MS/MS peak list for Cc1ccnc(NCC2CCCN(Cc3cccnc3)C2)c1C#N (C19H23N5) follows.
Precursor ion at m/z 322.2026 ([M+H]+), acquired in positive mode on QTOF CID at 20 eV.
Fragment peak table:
    94.0653 [0.162] C6H8N+
    96.0810 [0.480] C6H10N+
    212.1199 [0.044] C13H14N3+
    229.1456 [0.525] C13H17N4+
    322.2034 [1.000] C19H24N5+
Collision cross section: 174.8
